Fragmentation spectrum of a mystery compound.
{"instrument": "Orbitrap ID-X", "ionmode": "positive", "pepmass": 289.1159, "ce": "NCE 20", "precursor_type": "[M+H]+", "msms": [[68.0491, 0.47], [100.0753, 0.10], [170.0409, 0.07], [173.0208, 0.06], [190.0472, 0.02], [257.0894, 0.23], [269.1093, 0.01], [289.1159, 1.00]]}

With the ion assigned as [M+H]+, the free molecule has mass 289.1159 - 1.0073 = 288.1086.
18 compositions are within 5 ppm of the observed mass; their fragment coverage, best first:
C13H15F3N2O2 +0.2 ppm, 100%
C11H20N4OS2 +2.7 ppm, 99%
C11H12N8O2 +1.0 ppm, 92%
C16H14F2N2O +4.2 ppm, 91%
C9H22FN2O3PS +4.7 ppm, 91%
Same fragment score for C13H15F3N2O2 and C11H20N4OS2; reported formula C13H15F3N2O2 (error +0.2 ppm, RDBE 6).
Peak-by-peak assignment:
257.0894 C12H12F3N2O+, loss of methanol (CH4O)
173.0208 C8H4F3O+, loss of C5H12N2O
170.0409 C8H6F2NO+, loss of C5H10FNO
100.0753 C5H10NO+, loss of C8H6F3NO
68.0491 C4H6N+, loss of C9H10F3NO2
Rough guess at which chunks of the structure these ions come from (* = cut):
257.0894 *C1CNCC1NC(=O)c1ccccc1C(F)(F)F
173.0208 *C(=O)c1ccccc1C(F)(F)F
100.0753 *C1CNCC1OC
68.0491 *C1CNCC1*
Verdict: COC1CNCC1NC(=O)c1ccccc1C(F)(F)F (formula C13H15F3N2O2).
